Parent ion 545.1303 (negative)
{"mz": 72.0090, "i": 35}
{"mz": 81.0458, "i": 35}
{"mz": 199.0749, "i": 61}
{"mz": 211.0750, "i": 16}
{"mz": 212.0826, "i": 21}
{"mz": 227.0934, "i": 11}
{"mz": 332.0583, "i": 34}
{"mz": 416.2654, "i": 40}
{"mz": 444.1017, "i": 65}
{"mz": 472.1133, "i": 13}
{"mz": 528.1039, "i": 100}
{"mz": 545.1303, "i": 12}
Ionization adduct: [M-H]-
Neutral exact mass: 546.1394
Formulas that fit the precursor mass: C18H33Cl2F4N4O2PS (+0.1 ppm), C21H26F4O12 (+2.8 ppm), C25H22ClF3N6O3 (-3.3 ppm), C13H27F4N8O7PS (-3.9 ppm); 339 CHNOPSFCl formulas within 5 ppm
Formula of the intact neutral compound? C25H22ClF3N6O3
Formula, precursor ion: C25H21ClF3N6O3-
Label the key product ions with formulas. 528.1039 C25H18ClF3N5O3-; 227.0934 C12H11N4O-; 212.0826 C12H10N3O-; 81.0458 C4H5N2-; 72.0090 C2H2NO2-
Compound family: Amino acids, peptides, and analogues
Structure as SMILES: Cc1ccn(-c2cc(Cl)ccc2C(Oc2cc(-c3ccc(CC(N)C(=O)O)cc3)nc(N)n2)C(F)(F)F)n1
Name: Telotristat
MS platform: Orbitrap ID-X
CE: NCE 30%
